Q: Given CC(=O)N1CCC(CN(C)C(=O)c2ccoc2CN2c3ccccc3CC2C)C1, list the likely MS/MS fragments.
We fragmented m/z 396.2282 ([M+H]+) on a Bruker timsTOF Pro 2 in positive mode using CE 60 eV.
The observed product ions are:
ProductMz | Rel. Int.
208.0764 | 13
199.0641 | 27
184.1128 | 14
176.1077 | 13
132.0811 | 13
118.0657 | 40
109.0286 | 100
82.0654 | 70
Collision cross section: 187.7
